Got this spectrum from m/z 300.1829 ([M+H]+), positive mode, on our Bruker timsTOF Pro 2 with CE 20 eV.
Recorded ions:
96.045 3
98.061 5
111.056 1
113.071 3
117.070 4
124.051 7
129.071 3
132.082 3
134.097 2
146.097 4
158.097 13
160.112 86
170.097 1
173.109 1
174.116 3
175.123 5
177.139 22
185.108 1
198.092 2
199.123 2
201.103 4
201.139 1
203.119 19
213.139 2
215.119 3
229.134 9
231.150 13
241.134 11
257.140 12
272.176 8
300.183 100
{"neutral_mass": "299.1746", "formula": "C16H21N5O", "rdbe": "9", "name": "2-(1-methyl-1H-1,2,3-triazol-5-yl)-N-(1-methyl-2-phenylpyrrolidin-3-yl)acetamide", "smiles": "CN1CCC(NC(=O)Cc2cnnn2C)C1c1ccccc1"}
